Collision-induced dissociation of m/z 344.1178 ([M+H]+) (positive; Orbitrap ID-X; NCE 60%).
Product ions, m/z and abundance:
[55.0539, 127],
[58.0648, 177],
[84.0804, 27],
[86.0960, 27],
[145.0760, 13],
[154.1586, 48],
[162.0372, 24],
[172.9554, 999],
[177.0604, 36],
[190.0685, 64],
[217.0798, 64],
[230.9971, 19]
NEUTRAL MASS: 343.1106
FORMULA: C17H23Cl2NO2
RDBE: 6
GROUPS: ester; tertiary amine; benzene ring; piperidine; aryl chloride
SMILES: CC(CN1C(C)CCCC1C)OC(=O)c1ccc(Cl)cc1Cl
NAME: 1-(2,6-dimethylpiperidin-1-yl)propan-2-yl 2,4-dichlorobenzoate
